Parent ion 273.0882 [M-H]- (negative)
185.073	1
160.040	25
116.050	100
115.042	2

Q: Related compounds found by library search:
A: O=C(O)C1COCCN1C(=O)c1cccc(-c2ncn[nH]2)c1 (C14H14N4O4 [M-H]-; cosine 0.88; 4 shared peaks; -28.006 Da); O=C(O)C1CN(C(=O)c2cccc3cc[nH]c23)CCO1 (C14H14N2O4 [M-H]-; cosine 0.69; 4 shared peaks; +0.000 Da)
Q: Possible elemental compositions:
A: C14H14N2O4 (+0.4 ppm), C14H20ClFS (-1.3 ppm), C10H18F3O3P (+3.3 ppm), C12H19FN2S2 (-6.9 ppm), C9H20FO6P (-9.8 ppm); 33 CHNOPSFCl formulas within 10 ppm
Q: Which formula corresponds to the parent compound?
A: C14H14N2O4
Q: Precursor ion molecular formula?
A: C14H13N2O4-
Q: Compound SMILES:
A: O=C(O)C1COCCN1C(=O)c1cccc2cc[nH]c12
Q: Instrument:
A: Bruker timsTOF Pro 2
Q: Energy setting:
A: 40 eV
Q: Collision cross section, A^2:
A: 160.1
